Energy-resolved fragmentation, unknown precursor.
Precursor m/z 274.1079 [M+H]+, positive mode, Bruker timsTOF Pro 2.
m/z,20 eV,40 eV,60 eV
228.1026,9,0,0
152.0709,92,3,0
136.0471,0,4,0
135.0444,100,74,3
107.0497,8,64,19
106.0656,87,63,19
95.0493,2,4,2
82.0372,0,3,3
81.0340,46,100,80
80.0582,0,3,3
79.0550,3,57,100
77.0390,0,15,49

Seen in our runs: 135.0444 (C8H7O2+) tops the low-energy scan, 79.0550 (C6H7+) tops the high-energy scan.
Identify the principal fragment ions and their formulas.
152.0709 C8H10NO2+, 135.0444 C8H7O2+, 107.0497 C7H7O+, 106.0656 C7H8N+, 81.0340 C5H5O+, 79.0550 C6H7+, 77.0390 C6H5+
Elemental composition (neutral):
C15H15NO4
Annotated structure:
O=C(CCc1ccco1)NC(C(=O)O)c1ccccc1
